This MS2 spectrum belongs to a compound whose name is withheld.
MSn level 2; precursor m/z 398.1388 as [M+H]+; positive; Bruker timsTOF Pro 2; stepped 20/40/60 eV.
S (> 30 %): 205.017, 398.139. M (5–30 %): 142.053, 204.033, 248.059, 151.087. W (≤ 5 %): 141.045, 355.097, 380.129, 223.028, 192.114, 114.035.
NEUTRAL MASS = 397.1306
PRECURSOR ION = C20H21ClN5O2+
FORMULA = C20H20ClN5O2
SMILES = COc1ccnc(N2CCN(C(=O)c3ccn(-c4ccccc4Cl)n3)CC2)c1
